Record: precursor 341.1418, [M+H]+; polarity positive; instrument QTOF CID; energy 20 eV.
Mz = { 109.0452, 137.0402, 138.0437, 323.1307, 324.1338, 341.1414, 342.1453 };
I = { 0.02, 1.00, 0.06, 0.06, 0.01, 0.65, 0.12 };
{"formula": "C18H17FN4O2", "fragments": "323.1307 C18H16FN4O+; 137.0402 C8H6FO+", "rdbe": "12", "name": "3-fluoro-4-methyl-N-{3-[2-(1H-1,2,4-triazol-1-yl)ethoxy]phenyl}benzamide", "smiles": "c1cc(NC(=O)c2ccc(C)c(F)c2)cc(OCCn2cncn2)c1"}
